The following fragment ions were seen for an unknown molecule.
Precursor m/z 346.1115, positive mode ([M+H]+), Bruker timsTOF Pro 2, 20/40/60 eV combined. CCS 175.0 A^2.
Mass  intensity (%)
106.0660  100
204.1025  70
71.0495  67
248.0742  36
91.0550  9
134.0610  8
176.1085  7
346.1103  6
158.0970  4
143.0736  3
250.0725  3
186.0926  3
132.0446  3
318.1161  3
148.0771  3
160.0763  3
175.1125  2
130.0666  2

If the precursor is [M+H]+, then M = 346.1115 - 1.0073 = 345.1042 Da.
76 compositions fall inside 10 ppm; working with C18H19NO4S (+2.2 ppm; RDBE 10).
Interpreting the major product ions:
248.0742 C13H14NO2S+, loss of C5H6O2
204.1025 C12H14NO2+, loss of C6H6O2S
176.1085 C11H14NO+, loss of C7H6O3S
134.0610 C8H8NO+, loss of C10H12O3S
106.0660 C7H8N+, loss of C11H12O4S
91.0550 C7H7+, loss of C11H13NO4S; benzyl/tropylium
71.0495 C4H7O+, loss of C14H13NO3S
Pieces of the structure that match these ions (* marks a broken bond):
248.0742 *Nc1ccccc1CS(=O)(=O)c1ccccc1
204.1025 *Cc1ccccc1NC(=O)C1CCCO1
134.0610 *Cc1ccccc1NC(*)=O
106.0660 *Cc1ccccc1N*
Spectrum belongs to N-{2-[(benzenesulfonyl)methyl]phenyl}oxolane-2-carboxamide (C18H19NO4S); structure given as O=C(Nc1ccccc1CS(=O)(=O)c1ccccc1)C1CCCO1.
